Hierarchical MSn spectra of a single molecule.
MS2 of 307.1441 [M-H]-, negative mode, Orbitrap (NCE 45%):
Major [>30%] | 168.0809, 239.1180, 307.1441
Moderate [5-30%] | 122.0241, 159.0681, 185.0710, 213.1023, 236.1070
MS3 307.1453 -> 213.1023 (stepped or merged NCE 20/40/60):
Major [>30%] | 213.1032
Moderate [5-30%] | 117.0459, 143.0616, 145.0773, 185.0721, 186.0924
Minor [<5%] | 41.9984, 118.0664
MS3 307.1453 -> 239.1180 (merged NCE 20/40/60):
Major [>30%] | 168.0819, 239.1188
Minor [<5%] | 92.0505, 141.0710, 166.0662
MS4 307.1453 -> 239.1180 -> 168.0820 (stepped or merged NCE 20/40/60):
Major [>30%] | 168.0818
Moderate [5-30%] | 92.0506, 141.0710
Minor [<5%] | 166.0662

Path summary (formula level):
C19H19N2O2- -(C6H6O)-> C13H13N2O-
C19H19N2O2- -(C4H4O)-> C15H15N2O- -(C3H5NO)-> C12H10N-
1. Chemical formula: C19H20N2O2
2. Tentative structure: CCN(C(=O)c1cccc(NC(=O)C2CC2)c1)c1ccccc1
